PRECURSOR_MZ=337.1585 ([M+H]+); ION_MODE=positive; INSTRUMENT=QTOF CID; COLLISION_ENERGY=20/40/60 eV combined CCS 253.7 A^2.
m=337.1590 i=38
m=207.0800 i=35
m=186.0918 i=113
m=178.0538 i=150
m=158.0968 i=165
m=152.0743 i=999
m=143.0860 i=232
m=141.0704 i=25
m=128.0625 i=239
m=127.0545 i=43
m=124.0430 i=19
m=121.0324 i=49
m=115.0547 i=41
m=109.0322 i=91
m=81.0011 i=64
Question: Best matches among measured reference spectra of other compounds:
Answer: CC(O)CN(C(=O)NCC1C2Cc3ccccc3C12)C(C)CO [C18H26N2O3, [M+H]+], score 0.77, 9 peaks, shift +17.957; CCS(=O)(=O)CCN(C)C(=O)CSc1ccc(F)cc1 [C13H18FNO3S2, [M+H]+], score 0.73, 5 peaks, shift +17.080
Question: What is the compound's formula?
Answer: C17H24N2O3S
Question: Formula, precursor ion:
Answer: C17H25N2O3S+
Question: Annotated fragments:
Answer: 178.0538 C6H12NO3S+, 158.0968 C11H12N+, 152.0743 C5H14NO2S+, 143.0860 C11H11+, 128.0625 C10H8+
Question: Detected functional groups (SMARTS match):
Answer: sulfone, urea, benzene ring
Question: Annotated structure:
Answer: CCS(=O)(=O)CCN(C)C(=O)NCC1C2Cc3ccccc3C12
